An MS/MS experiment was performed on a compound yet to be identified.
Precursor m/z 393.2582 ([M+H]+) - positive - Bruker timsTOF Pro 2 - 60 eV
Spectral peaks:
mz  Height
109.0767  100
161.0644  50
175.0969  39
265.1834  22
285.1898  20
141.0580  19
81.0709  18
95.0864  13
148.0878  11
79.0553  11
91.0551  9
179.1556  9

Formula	C20H30F2N6
Smiles	Cc1cc(C)n(Cc2nnc(N3CCC4(CCCCC4)CC3)n2CC(F)F)n1
